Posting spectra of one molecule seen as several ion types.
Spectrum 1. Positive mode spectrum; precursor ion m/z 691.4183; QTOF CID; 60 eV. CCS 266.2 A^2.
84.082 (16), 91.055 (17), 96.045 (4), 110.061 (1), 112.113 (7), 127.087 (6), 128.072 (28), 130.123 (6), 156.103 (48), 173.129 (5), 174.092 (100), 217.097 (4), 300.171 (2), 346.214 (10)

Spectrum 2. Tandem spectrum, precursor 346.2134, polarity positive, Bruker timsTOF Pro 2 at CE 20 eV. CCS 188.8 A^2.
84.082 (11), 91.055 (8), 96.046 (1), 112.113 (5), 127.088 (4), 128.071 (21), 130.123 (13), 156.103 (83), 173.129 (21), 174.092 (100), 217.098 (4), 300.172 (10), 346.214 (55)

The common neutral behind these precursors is 345.2055 from 691.4183 as [2M+H]+; 345.2061 from 346.2134 as [M+H]+.
1. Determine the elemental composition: C19H27N3O3
2. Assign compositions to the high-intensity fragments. from the [2M+H]+ precursor, 174.092 C11H12NO+; 156.103 C8H14NO2+; 128.072 C6H10NO2+; 91.055 C7H7+; 84.082 C5H10N+
3. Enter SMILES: CCOC1CCN(C(=O)NC2CC(=O)N(Cc3ccccc3)C2)CC1
